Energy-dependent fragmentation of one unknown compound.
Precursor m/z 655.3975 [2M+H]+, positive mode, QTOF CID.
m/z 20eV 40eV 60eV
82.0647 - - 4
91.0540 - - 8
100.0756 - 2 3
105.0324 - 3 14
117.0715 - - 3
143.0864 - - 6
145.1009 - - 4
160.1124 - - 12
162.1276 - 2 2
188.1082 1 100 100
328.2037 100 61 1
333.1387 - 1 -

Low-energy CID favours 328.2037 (C19H26N3O2+), whereas high-energy CID favours 188.1082 (C12H14NO+).
FRAGMENTS	328.2037 C19H26N3O2+, 188.1082 C12H14NO+, 160.1124 C11H14N+, 105.0324 C7H5O+
FORMULA	C19H25N3O2
SMILES	Cc1noc(C(C)C)c1NC(=O)N1CCCCC1c1ccccc1
NAME	N-[3-methyl-5-(propan-2-yl)-1,2-oxazol-4-yl]-2-phenylpiperidine-1-carboxamide
